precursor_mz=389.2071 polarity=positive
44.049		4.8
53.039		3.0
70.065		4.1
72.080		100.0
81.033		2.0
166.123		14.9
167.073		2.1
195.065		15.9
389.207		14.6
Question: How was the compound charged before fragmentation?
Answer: [M+H]+
Question: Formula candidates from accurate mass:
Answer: C21H28N2O5 (0.0 ppm), C22H32N2S2 (-2.2 ppm), C15H34Cl2N4O3 (-2.5 ppm), C24H27F3O (-4.1 ppm); 41 CHNOPSFCl formulas within 5 ppm
Question: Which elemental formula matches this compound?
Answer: C21H28N2O5
Question: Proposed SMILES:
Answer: C(COc1ccc(CNC(=O)c2cc(OC)c(OC)c(OC)c2)cc1)N(C)C
Question: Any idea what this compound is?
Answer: trimethobenzamide
Question: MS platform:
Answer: Orbitrap ID-X, MSn scans merged into one pseudo-MS2
Question: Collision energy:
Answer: NCE 20/30/40/60 merged
